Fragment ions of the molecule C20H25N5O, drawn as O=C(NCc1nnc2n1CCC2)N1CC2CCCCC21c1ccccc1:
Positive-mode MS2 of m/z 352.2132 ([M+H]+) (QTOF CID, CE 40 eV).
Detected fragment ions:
91.054 (3, C7H7+), 110.072 (15, C5H8N3+), 122.072 (84, C6H8N3+), 129.070 (3, C10H9+), 139.099 (35, C6H11N4+), 165.078 (100, C7H9N4O+)
CCS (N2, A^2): 183.4
